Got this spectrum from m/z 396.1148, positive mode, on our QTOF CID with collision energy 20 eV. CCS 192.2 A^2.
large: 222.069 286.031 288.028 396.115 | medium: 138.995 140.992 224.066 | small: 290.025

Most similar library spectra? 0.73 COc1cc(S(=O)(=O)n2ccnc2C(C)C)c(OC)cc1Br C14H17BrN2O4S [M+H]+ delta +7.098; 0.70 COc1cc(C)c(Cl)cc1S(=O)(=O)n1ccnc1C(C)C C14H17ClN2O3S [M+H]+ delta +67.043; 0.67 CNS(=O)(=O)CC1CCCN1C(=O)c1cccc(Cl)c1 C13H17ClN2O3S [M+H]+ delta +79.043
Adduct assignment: [M+H]+
Which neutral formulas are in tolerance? C18H22ClN3O3S (+1.2 ppm), C17H11F2N9O (+5.2 ppm), C18H25Cl2F2NS (+5.7 ppm), C17H19FN3O5P (+7.3 ppm), C14H23F5NO2PS (-8.1 ppm); 165 CHNOPSFCl formulas within 10 ppm
Determine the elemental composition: C18H22ClN3O3S
Assign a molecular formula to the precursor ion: C18H23ClN3O3S+
Major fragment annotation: 286.031 C12H13ClNO3S+, 222.069 C12H13ClNO+, 138.995 C7H4ClO+
What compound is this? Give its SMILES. N#CC1CCN(S(=O)(=O)C2CCCN(C(=O)c3cccc(Cl)c3)C2)CC1
What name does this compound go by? 1-{[1-(3-chlorobenzoyl)piperidin-3-yl]sulfonyl}piperidine-4-carbonitrile
